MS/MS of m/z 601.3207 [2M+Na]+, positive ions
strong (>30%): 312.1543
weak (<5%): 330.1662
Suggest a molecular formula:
C13H19N7O
Major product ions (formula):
312.1543 C13H19N7NaO+
Instrument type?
Bruker timsTOF Pro 2
Energy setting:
40 eV
CCS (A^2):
231.8
